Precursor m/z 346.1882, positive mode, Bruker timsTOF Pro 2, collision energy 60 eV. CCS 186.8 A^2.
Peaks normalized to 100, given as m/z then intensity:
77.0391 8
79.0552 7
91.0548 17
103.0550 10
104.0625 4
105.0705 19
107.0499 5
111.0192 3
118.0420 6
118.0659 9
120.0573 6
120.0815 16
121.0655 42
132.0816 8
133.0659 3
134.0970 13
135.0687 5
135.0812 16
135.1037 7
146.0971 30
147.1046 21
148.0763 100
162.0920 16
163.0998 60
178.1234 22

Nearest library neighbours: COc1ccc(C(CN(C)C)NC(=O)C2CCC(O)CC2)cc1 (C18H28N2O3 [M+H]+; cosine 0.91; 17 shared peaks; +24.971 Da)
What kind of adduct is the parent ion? [M+H]+
Formula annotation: C17H23N5O3
Ion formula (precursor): C17H24N5O3+
MS2 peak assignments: 148.0763 C9H10NO+, 146.0971 C10H12N+, 121.0655 C8H9O+
Anything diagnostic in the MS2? 91.0548 = benzyl/tropylium
Total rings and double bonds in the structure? 9
Predicted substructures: methoxy, tertiary amine, urea, benzene ring, pyrimidine
Compound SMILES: COc1ccc(C(CN(C)C)NC(=O)Nc2cncnc2OC)cc1
